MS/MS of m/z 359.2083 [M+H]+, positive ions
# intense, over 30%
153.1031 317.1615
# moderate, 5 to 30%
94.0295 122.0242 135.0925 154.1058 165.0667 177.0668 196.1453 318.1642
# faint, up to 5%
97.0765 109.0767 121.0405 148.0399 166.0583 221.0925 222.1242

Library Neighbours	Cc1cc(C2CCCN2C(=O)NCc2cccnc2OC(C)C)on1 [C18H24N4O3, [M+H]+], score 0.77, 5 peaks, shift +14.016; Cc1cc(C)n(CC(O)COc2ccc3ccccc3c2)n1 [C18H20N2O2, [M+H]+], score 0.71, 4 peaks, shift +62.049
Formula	C19H26N4O3
Smiles	Cc1cc(C)n(CC2CN(C(=O)c3cccc(OC(C)C)n3)CCO2)n1
Instrument	Bruker timsTOF Pro 2
Collision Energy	40 eV
Ccs	187.6
